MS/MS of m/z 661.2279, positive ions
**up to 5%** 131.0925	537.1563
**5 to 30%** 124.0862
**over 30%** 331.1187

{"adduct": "[2M+H]+", "formula": "C19H14N4O2", "fragments": "331.1187 C19H15N4O2+", "smiles": "c1(C#N)cnc(Oc2cccc(C(=O)Nc3ccc(C)cc3)c2)cn1", "instrument": "Bruker timsTOF Pro 2", "collision_energy": "20 eV", "ccs": "246.2"}
